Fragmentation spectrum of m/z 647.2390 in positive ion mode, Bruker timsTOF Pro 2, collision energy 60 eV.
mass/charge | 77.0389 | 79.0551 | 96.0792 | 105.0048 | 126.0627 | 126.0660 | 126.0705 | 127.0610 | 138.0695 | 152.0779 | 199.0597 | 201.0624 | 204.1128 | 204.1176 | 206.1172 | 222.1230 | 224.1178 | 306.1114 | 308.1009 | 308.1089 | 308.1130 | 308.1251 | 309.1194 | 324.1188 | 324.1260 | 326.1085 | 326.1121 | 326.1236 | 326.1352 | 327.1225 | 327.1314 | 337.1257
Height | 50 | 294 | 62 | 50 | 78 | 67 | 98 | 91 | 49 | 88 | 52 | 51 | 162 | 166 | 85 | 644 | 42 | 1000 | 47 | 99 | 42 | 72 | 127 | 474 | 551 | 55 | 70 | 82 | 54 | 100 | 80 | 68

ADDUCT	[2M+H]+
FORMULA	C14H18ClN5O2
FRAGMENTS	306.1114 C14H17ClN5O+, 204.1128 C11H14N3O+, 126.0660 C5H8N3O+, 96.0792 C6H10N+, 79.0551 C6H7+, 77.0389 C6H5+
SMILES	c1(NC2CC(Cn3cc(Cl)cn3)CC2O)nc(C)cc(O)n1
